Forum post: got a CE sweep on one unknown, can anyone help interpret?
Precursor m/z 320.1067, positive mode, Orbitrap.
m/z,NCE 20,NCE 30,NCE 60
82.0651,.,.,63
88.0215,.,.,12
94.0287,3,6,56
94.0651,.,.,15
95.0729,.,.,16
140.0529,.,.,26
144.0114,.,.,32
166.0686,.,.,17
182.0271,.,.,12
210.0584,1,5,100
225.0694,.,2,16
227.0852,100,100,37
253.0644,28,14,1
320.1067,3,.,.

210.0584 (C10H12NO2S+) becomes the base peak at high energy, while 227.0852 (C10H15N2O2S+) holds that role at low energy.
- Note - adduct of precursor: [M+H]+
- Which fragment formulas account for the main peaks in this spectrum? 253.0644 C11H13N2O3S+; 227.0852 C10H15N2O2S+; 225.0694 C10H13N2O2S+; 210.0584 C10H12NO2S+; 182.0271 C8H8NO2S+; 166.0686 C9H12NS+; 144.0114 C5H6NO2S+; 140.0529 C7H10NS+
- Determine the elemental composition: C15H17N3O3S
- Report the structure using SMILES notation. s1c(C2CCN(C(=O)c3ccc[nH]3)CC2)nc(C)c1C(=O)O
